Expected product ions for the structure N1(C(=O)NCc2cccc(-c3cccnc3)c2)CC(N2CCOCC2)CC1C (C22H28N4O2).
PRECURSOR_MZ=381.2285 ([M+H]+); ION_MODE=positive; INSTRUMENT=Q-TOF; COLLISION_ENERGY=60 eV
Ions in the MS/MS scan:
mz,intensity
69.0457,5
83.0613,12
84.0455,3
84.0818,7
86.0610,13
100.0763,23
111.0560,12
112.0764,23
127.0877,10
129.1033,14
141.0714,3
155.0819,100
167.0738,31
168.0811,45
169.0885,19
211.0873,22
